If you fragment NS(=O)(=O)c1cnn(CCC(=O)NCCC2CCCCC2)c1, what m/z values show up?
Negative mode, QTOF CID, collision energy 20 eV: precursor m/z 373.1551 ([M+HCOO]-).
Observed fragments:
328.156 (100%) = C14H24N4O3S-, 327.148 (35%) = C14H23N4O3S-, 286.122 (5%) = C12H20N3O3S-, 272.077 (6%), 169.040 (4%), 161.108 (4%), 45.020 (4%) = CH3NO-
Collision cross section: 258.6
